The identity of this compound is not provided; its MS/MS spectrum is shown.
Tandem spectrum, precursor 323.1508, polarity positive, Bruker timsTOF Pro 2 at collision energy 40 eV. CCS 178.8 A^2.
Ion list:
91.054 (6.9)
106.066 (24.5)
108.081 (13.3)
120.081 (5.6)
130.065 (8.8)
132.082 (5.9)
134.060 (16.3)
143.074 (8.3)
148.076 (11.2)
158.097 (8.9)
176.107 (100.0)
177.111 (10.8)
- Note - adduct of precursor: [M+H]+
- Which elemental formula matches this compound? C18H18N4O2
- Structure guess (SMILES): N#Cc1cccnc1NCc1cccc(NC(=O)C2CCCO2)c1
